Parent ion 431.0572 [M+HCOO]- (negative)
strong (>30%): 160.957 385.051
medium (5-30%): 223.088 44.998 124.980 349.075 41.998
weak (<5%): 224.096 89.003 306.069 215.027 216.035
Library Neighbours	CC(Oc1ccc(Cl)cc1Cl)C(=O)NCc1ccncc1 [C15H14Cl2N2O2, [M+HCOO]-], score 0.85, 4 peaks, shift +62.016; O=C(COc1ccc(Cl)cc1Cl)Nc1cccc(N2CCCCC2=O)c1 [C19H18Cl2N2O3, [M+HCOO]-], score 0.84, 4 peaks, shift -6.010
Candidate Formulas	C20H16Cl2N2O2 (+0.3 ppm), C11H14N8O4S2 (+2.7 ppm), C16H8F2N6O4 (+3.9 ppm); 105 CHNOPSFCl formulas within 5 ppm
Formula	C20H16Cl2N2O2
Fragments	385.051 C20H15Cl2N2O2-; 223.088 C14H11N2O-; 160.957 C6H3Cl2O-
Smiles	O=C(NCc1ccccn1)c1ccc(COc2cc(Cl)ccc2Cl)cc1
Instrument	Orbitrap ID-X, MSn scans merged into one pseudo-MS2
Collision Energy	stepped or merged NCE 15/20/40/60
